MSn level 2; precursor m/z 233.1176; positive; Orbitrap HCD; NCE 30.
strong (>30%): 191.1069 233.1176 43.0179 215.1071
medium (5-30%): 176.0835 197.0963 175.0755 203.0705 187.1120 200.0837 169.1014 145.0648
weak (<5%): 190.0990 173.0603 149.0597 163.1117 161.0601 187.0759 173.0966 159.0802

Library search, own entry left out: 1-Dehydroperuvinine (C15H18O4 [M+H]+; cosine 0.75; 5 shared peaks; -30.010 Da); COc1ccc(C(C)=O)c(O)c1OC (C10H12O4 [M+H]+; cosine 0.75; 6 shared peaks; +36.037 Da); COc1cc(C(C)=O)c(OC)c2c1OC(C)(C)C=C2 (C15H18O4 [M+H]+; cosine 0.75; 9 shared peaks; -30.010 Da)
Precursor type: [M+H]+
Molecular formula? C14H16O3
Molecular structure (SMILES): COc1cc2c(cc1C(C)=O)C=CC(C)(C)O2
Title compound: Encecalin
